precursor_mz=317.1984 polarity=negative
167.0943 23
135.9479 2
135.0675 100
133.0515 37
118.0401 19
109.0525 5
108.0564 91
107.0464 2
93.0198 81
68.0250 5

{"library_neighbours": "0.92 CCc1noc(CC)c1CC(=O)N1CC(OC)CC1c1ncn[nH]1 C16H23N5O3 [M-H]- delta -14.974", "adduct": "[M-H]-", "neutral_mass": "318.2056", "formula": "C17H26N4O2", "precursor_ion": "C17H25N4O2-", "fragments": "167.0943 C7H11N4O-; 135.0675 C6H7N4-; 133.0515 C6H5N4-; 118.0401 C6H4N3-; 109.0525 C4H5N4-; 108.0564 C5H6N3-; 93.0198 C3HN4-; 68.0250 C2H2N3-", "smiles": "C1CC(=CC(=O)N2CC(OC)CC2c2ncn[nH]2)CCC1(C)C", "instrument": "Bruker timsTOF Pro 2", "collision_energy": "60 eV", "ccs": "188.0"}
